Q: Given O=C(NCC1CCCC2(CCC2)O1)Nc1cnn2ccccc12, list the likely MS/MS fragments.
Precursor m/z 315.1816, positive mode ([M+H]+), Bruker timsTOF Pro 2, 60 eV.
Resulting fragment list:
strong (>30%): 105.0455 132.0563 107.0613 77.0397 160.0514 79.0551 91.0555
medium (5-30%): 93.0707 133.0406 78.0350 80.0506 117.0456 134.0717 95.0868
weak (<5%): 90.0351 81.0703 82.0666 103.0546
